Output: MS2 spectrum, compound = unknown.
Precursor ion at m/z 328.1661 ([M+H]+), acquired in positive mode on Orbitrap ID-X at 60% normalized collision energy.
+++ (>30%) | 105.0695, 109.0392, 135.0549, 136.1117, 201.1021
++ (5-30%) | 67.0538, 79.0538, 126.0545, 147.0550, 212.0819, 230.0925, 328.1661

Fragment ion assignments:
201.1021 C12H13N2O+, 147.0550 C8H7N2O+, 136.1117 C9H14N+, 135.0549 C7H7N2O+, 126.0545 C6H8NO2+, 105.0695 C8H9+, 79.0538 C6H7+, 67.0538 C5H7+
Determine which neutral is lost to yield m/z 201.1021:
C6H9NO2
Which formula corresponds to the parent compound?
C18H21N3O3
Sum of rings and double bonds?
10
Enter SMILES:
CN1CC2(CC3CCC(C2)N3c2nc3ccccc3o2)OCC1=O
